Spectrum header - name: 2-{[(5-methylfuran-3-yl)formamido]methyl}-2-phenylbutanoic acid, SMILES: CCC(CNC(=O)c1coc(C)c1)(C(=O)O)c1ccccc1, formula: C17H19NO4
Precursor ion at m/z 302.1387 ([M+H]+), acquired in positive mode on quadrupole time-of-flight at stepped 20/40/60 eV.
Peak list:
109.029 100 C6H5O2+
256.134 74 C16H18NO2+
284.129 6 C17H18NO3+
91.055 6 C7H7+
131.086 5 C10H11+
81.034 5 C5H5O+
138.056 3 C7H8NO2+
